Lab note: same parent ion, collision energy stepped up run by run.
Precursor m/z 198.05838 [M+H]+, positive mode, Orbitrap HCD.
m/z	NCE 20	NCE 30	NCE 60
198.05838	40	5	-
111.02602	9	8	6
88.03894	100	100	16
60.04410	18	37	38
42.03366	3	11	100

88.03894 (C3H6NO2+) dominates at low energy and 42.03366 (C2H4N+) at high energy.
Based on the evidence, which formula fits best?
C9H11NO2S
Top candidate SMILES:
O=C(O)CN1CCc2sccc2C1
